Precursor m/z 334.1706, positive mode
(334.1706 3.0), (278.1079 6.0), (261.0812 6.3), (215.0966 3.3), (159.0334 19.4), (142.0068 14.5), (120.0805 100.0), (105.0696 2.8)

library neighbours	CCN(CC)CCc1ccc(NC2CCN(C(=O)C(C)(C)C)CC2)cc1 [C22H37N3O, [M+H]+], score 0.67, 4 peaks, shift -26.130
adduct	[M+H]+
candidate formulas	C13H24FN5O2S (-0.5 ppm), C8H25ClFN9S (+2.1 ppm), C16H29ClNO2P (+2.6 ppm), C16H23N5OS (+3.0 ppm), C10H25F2N5O3S (-3.9 ppm); 18 CHNOPSFCl formulas within 5 ppm
formula	C16H23N5OS
fragments	159.0334 C4H7N4OS+; 142.0068 C4H4N3OS+; 120.0805 C8H10N+
smiles	Cc1ccc(CNn2cnnc2SCC(=O)NC(C)(C)C)cc1
instrument	Orbitrap ID-X
collision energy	NCE 30%
